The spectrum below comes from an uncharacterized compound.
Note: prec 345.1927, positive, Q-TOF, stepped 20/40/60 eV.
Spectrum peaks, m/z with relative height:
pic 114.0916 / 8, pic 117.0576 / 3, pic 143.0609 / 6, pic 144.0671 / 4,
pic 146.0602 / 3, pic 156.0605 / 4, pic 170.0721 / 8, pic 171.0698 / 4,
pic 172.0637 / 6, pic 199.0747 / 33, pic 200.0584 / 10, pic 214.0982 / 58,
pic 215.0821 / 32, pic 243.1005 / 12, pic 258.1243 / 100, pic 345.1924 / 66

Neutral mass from [M+H]+: 345.1927 - 1.0073 = 344.1854 Da.
43 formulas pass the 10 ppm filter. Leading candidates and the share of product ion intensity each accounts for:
C9H26FN8O3P +1.4 ppm, 73%
C18H24N4O3 +1.7 ppm, 96%
C10H28N6O5S +3.6 ppm, 57%
C11H21FN10O2 +6.2 ppm, 93%
The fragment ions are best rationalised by C18H24N4O3 (delta +1.7 ppm, RDBE 9).
Interpreting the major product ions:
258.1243 C14H16N3O2+, loss of morpholine (C4H9NO)
215.0821 C12H11N2O2+, loss of C6H14N2O
214.0982 C12H12N3O+, loss of C6H13NO2
200.0584 C11H8N2O2+, loss of C7H17N2O
172.0637 C10H8N2O+, loss of C8H17N2O2
170.0721 C10H8N3+, loss of C8H17NO3
114.0916 C6H12NO+, loss of C12H13N3O2
Candidate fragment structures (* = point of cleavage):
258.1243 *CCNC(=O)c1ccn(-c2cc(C)ccc2OC)n1
215.0821 *C(=O)c1ccn(-c2cc(C)ccc2OC)n1
214.0982 *CNC(=O)c1ccn(-c2cc(C)ccc2*)n1
114.0916 *CCN1CCOCC1
Structure: COc1ccc(C)cc1-n1ccc(C(=O)NCCN2CCOCC2)n1 (C18H24N4O3).
